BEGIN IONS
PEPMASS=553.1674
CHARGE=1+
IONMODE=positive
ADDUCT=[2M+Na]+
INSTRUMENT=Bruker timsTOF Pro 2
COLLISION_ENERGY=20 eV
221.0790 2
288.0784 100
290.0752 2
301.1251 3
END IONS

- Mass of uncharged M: 265.0885
- Predicted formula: C12H15N3O2S
